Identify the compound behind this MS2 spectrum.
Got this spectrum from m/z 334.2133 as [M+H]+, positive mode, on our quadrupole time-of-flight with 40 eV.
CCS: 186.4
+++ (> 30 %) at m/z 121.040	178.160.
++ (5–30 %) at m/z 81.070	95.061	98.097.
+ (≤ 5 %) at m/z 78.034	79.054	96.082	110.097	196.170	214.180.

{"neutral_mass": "333.2052", "precursor_ion": "C18H28N3O3+", "fragments": "178.160 C12H20N+, 121.040 C6H5N2O+, 98.097 C6H12N+, 95.061 C5H7N2+, 81.070 C6H9+", "formula": "C18H27N3O3", "rdbe": "7", "groups": "alcohol, urea, pyridine", "smiles": "O=C(Nc1ccncc1)N(CC1(O)CCCC1)CC1(O)CCCC1"}
